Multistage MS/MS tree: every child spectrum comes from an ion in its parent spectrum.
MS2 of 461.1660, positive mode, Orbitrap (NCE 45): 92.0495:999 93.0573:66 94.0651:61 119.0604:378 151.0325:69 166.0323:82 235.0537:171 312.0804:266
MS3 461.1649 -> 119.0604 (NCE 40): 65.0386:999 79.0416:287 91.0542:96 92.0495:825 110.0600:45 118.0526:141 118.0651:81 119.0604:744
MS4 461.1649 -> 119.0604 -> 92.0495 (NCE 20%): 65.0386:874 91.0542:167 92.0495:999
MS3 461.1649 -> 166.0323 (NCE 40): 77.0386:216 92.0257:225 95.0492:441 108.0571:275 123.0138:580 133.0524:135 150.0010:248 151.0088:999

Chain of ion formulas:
C25H25N4O3S+ -(C18H18N2O3S)-> C7H7N2+ -(CHN)-> C6H6N+
C25H25N4O3S+ -(C17H17N3O2)-> C8H8NOS+
- Which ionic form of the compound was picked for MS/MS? [M+H]+
- Proposed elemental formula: C25H24N4O3S
- Connectivity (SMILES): COc1ccc(N2C(=O)C(CC(=O)Nc3cccc(C)c3)N(Cc3ccncc3)C2=S)cc1
